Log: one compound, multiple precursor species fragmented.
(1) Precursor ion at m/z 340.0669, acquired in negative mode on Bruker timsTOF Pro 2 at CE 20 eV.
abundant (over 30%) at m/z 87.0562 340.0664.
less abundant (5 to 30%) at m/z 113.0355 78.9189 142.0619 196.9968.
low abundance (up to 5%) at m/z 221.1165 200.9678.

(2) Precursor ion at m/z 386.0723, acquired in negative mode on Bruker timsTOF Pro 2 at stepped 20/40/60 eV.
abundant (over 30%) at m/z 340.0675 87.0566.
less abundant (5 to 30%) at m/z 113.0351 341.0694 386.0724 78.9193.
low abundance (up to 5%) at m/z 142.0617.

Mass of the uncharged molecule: 341.0742 from 340.0669 as [M-H]-; 341.0741 from 386.0723 as [M+HCOO]-.
Predicted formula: C14H20BrN3O2. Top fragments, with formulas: from the [M-H]- precursor, 196.9968 C9H10Br-; 142.0619 C5H8N3O2-; 113.0355 C4H5N2O2-; 87.0562 C3H7N2O-; 78.9189 Br-. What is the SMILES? CNC(=O)CNC(=O)NCC(C)(C)c1cccc(Br)c1. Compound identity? 2-({[2-(3-bromophenyl)-2-methylpropyl]carbamoyl}amino)-N-methylacetamide.
